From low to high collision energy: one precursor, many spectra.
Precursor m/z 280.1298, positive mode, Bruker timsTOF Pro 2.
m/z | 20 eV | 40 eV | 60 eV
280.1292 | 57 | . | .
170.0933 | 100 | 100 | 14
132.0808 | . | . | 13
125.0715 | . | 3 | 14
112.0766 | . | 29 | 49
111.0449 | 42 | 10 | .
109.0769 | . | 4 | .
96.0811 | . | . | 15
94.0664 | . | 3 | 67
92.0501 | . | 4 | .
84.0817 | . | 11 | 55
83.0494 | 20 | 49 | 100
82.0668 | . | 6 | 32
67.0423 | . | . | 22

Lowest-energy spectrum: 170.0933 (C7H12N3O2+) on top. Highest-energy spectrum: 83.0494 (C5H7O+) on top.
{"adduct": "[M+H]+", "formula": "C13H17N3O4", "smiles": "O=C(C1C2COCC21)N1CCC(c2n[nH]c(=O)o2)CC1", "name": "5-{1-[(1R,5S,6R)-3-oxabicyclo[3.1.0]hexane-6-carbonyl]piperidin-4-yl}-2,3-dihydro-1,3,4-oxadiazol-2-one"}
